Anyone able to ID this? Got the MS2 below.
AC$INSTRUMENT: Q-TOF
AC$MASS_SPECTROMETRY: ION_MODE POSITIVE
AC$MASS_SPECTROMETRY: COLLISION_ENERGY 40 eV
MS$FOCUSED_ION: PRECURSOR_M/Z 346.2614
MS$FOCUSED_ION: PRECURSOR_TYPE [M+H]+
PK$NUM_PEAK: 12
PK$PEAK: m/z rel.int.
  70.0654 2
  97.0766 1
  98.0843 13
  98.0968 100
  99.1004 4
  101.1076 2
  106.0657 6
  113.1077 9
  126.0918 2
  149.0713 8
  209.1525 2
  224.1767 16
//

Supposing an [M+H]+ ion, M works out to 346.2614 - 1.0073 = 345.2541 Da.
Formula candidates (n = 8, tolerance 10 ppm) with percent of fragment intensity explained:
C16H32FN5O2 +0.3 ppm, 89%
C17H36N3O2P -1.1 ppm, 89%
C19H31N5O +3.7 ppm, 97%
Best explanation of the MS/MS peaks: C19H31N5O (+3.7 ppm, RDBE 7).
Breaking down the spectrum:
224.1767 C12H22N3O+, loss of C7H10N2
149.0713 C8H9N2O+, loss of C11H23N3
113.1077 C6H13N2+, loss of C13H19N3O
106.0657 C7H8N+, loss of C12H24N4O
98.0968 C6H12N+, loss of C13H20N4O
98.0843 C5H10N2+, loss of C14H22N3O
Parts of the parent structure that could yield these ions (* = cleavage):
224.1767 *C(=O)N1CCC(CN2CCN(C)CC2)CC1
149.0713 *C(=O)NCCc1cccnc1
113.1077 *CN1CCN(C)CC1
106.0657 *CCc1cccnc1
All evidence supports C19H31N5O with the connectivity CN1CCN(CC2CCN(C(=O)NCCc3cccnc3)CC2)CC1.
